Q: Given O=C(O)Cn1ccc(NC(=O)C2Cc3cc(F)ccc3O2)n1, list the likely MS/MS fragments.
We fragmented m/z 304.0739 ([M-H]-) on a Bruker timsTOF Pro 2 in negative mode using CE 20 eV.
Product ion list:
#m/z, intensidad
96.056, 22
136.051, 39
137.040, 41
163.020, 115
180.047, 999
218.062, 125
232.065, 29
260.084, 148
304.073, 93
Collision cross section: 190.2
